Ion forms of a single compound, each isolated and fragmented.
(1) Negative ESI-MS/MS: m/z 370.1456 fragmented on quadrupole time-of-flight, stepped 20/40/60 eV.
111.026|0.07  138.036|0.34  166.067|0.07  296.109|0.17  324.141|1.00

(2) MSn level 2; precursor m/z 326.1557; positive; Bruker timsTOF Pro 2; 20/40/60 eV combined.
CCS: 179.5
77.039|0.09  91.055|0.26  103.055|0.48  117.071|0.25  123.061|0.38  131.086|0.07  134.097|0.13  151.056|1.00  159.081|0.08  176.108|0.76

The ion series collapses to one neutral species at 325.1474 from 370.1456 as [M+HCOO]-; 325.1484 from 326.1557 as [M+H]+.
Q: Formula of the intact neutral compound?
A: C20H20FNO2
Q: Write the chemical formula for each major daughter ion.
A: from the [M+HCOO]- precursor, 324.141 C20H19FNO2-, 166.067 C9H9FNO-, 138.036 C7H5FNO-, 111.026 C6H4FO-
Q: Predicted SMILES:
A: O=C(CC1CC1c1ccccc1)NC1CCOc2c(F)cccc21
